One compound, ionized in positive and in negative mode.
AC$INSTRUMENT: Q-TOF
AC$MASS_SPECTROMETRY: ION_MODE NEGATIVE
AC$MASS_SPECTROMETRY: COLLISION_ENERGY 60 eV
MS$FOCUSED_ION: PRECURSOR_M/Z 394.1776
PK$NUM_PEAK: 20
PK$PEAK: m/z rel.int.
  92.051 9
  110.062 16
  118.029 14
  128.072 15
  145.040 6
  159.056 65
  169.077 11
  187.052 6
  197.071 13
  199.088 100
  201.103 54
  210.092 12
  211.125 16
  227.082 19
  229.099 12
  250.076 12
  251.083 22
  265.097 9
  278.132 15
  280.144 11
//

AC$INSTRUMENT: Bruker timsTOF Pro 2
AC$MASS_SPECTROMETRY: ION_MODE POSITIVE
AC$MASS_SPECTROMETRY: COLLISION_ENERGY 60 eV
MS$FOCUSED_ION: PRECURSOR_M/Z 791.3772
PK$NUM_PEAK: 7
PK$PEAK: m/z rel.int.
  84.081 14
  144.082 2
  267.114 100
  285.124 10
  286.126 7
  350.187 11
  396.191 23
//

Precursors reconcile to 395.1849 from 394.1776 as [M-H]-, 395.1850 from 791.3772 as [2M+H]+.
1. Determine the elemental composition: C22H25N3O4
2. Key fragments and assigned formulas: from the [M-H]- precursor, 251.083 C15H11N2O2-; 211.125 C14H15N2-; 201.103 C12H13N2O-; 199.088 C12H11N2O-; 159.056 C9H7N2O-
3. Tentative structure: CC(C)(C(=O)Nc1cccc(C(=O)N2CCCCC2C(=O)O)c1)c1cccnc1
